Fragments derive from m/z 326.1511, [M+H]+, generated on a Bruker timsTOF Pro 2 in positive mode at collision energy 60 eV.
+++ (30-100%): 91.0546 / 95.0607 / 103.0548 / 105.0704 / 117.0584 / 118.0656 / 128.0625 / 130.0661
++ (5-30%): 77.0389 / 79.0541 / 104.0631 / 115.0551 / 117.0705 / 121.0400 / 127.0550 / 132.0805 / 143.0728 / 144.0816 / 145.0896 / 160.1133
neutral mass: 325.1426
fragments: 130.0661 C9H8N+; 105.0704 C8H9+; 91.0546 C7H7+
diagnostic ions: 91.0546 = benzyl/tropylium; 77.0389 = phenyl
formula: C18H19N3O3
smiles: O=C(Nc1ccncc1)C(Cc1ccccc1)N1CCCOC1=O
